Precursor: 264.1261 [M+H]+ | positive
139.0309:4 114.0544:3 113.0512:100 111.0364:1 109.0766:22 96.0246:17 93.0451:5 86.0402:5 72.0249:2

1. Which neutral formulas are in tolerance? C12H14FN5O (+2.2 ppm), C15H13N5 (+6.6 ppm), C7H14F5N5 (+7.2 ppm), C13H23Cl2N (-7.3 ppm); 14 CHNOPSFCl formulas within 10 ppm
2. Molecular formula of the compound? C12H14FN5O
3. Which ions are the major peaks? 113.0512 C5H6FN2+, 96.0246 C5H3FN+, 93.0451 C5H5N2+
4. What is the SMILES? Cc1c(CNC(=O)Nc2ccncc2F)cnn1C
5. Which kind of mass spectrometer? Bruker timsTOF Pro 2
6. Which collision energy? 60 eV
7. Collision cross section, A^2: 163.5
